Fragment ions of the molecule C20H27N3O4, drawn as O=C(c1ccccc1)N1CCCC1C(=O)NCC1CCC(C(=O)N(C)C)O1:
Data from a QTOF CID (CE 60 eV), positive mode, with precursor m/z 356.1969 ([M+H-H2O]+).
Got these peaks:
+++, >30%:
105.0342 [C7H5O+]; 187.0875 [C11H11N2O+]
++, 5-30%:
77.0387 [C6H5+]; 104.0495 [C7H6N+]; 119.0611 [C7H7N2+]; 130.0655 [C9H8N+]; 142.1230 [C8H16NO+]; 145.0403 [C8H5N2O+]; 159.0922 [C10H11N2+]; 161.0715 [C9H9N2O+]
+, <5%:
84.0447 [C4H6NO+]; 215.0825 [C12H11N2O2+]
Collision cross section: 191.8
